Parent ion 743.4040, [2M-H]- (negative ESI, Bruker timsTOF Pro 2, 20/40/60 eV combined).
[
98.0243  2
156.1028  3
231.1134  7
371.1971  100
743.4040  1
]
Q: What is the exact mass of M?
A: 372.2049
Q: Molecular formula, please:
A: C21H28N2O4
Q: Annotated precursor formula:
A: C42H55N4O8-
Q: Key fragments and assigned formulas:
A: 371.1971 C21H27N2O4-, 231.1134 C13H15N2O2-
Q: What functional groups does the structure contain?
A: carboxylic acid; amide; lactam; benzene ring
Q: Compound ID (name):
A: 2-[5-oxo-1-(1-phenylethyl)pyrrolidine-3-amido]cycloheptane-1-carboxylic acid
Q: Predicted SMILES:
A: CC(c1ccccc1)N1CC(C(=O)NC2CCCCCC2C(=O)O)CC1=O
